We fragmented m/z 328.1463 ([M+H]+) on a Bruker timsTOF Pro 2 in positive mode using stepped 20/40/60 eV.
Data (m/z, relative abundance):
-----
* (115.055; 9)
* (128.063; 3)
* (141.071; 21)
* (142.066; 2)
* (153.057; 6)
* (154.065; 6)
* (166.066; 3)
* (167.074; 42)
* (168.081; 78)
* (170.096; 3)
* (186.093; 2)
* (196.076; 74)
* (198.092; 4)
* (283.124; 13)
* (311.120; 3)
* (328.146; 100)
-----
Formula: C18H18FN3O2
Smiles: Cc1cccc(-c2cncc(C(=O)N3CC(F)CC3C(N)=O)c2)c1
